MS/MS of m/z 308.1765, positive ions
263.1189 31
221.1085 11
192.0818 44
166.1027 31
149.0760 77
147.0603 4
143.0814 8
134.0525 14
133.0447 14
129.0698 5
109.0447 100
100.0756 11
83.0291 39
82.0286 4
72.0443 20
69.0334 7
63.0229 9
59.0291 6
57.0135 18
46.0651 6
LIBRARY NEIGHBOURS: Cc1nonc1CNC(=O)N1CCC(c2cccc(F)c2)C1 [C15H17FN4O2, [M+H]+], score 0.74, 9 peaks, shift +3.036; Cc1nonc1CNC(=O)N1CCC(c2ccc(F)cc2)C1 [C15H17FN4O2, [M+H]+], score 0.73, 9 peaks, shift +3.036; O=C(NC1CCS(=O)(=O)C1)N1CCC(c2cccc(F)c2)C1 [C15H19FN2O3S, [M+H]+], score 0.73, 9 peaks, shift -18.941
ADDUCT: [M+H]+
NEUTRAL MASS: 307.1696
FORMULA: C16H22FN3O2
NEUTRAL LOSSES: C2H7N (dimethylamine or ethylamine) to 263.1189
DIAGNOSTIC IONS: 109.0447 = fluorobenzyl
SMILES: CN(C)C(=O)CCNC(=O)N1CCCC1c1cccc(F)c1
INSTRUMENT: Orbitrap ID-X, MSn scans merged into one pseudo-MS2
COLLISION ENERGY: stepped or merged NCE 20/30/40/60
